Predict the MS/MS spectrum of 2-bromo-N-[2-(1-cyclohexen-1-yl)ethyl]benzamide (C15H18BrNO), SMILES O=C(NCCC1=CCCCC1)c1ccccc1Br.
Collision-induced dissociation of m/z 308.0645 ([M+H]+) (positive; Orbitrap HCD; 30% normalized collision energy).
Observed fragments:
strong (>30%): 182.9440 [C7H4BrO+] 199.9705 [C7H7BrNO+]
medium (5-30%): 67.0541 [C5H7+] 109.1011 [C8H13+] 211.9707 [C8H7BrNO+] 308.0646 [C15H19BrNO+]
